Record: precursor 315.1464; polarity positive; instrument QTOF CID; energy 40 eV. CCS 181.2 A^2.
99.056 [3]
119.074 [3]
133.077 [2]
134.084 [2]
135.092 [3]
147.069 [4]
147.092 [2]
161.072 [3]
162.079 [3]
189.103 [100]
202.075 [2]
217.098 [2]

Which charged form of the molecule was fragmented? [M+H]+. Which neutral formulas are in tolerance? C16H18N4O3 (+3.9 ppm), C14H15FN8 (-4.0 ppm), C16H18F4N2 (-4.7 ppm), C13H19F5N2O (-8.4 ppm), C13H24F2O4S (+8.9 ppm); 40 CHNOPSFCl formulas within 10 ppm. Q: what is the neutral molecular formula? C16H18N4O3. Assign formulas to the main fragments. 189.103 C11H13N2O+; 162.079 C9H10N2O+; 135.092 C8H11N2+. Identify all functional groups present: amide, lactam, aniline nitrogen, benzene ring. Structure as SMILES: Cc1cc(NC(=O)C(C)Nc2ccc3c(c2)NC(=O)CC3)no1.
